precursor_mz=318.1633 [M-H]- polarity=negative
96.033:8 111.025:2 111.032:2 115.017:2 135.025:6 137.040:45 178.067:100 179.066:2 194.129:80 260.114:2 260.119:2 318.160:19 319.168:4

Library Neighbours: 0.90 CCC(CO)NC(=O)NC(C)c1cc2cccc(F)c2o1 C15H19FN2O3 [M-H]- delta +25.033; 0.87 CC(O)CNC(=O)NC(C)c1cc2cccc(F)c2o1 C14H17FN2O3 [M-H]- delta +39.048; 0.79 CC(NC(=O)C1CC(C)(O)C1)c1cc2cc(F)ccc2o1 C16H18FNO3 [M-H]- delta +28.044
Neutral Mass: 319.1696
Formula: C17H22FN3O2
Smiles: CC(NC(=O)NC1CCN(C)CC1)c1cc2cc(F)ccc2o1
Name: 3-[1-(5-fluoro-1-benzofuran-2-yl)ethyl]-1-(1-methylpiperidin-4-yl)urea
Instrument: Bruker timsTOF Pro 2
Collision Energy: stepped 20/40/60 eV
Ccs: 173.9
